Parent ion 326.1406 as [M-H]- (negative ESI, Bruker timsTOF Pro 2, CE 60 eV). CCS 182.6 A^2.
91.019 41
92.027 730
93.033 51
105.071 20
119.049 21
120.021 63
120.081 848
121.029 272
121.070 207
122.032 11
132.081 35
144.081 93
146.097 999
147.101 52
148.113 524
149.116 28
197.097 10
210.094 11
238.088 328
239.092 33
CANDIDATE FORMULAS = C19H21NO4 (+2.5 ppm), C10H20F3N7S (+7.9 ppm), C12H26NO7P (+9.7 ppm); 39 CHNOPSFCl formulas within 10 ppm
FORMULA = C19H21NO4
PRECURSOR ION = C19H20NO4-
FRAGMENTS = 238.088 C15H12NO2-; 148.113 C10H14N-; 146.097 C10H12N-; 120.081 C8H10N-; 92.027 C6H4O-
SMILES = CCN(C(=O)c1ccc(OCC(=O)O)cc1)c1cc(C)cc(C)c1
